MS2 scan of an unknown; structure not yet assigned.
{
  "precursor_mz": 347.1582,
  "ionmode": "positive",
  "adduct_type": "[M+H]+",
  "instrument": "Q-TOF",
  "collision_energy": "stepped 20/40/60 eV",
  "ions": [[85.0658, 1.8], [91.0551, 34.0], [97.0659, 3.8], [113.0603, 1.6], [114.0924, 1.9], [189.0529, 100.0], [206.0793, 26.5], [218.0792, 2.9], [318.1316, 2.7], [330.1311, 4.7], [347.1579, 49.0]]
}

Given [M+H]+, one obtains M = 347.1582 - 1.0073 = 346.1509 Da.
Mass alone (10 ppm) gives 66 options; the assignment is C16H21F3N2O3, error +1.4 ppm, RDBE 6.
Sub-formulas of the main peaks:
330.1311 C16H19F3NO3+, loss of ammonia (H3N)
206.0793 C9H11F3NO+, loss of C7H11NO2
189.0529 C9H8F3O+, loss of C7H14N2O2
97.0659 C6H9O+, loss of C10H13F3N2O2
Product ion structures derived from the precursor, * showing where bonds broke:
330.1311 *CC1(C(=O)NCc2ccccc2OCC(F)(F)F)CCOCC1
206.0793 *NCc1ccccc1OCC(F)(F)F
189.0529 *Cc1ccccc1OCC(F)(F)F
97.0659 *CC1(*)CCOCC1
Record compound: 4-(aminomethyl)-N-{[2-(2,2,2-trifluoroethoxy)phenyl]methyl}oxane-4-carboxamide [C16H21F3N2O3] C1CC(CN)(C(=O)NCc2ccccc2OCC(F)(F)F)CCO1
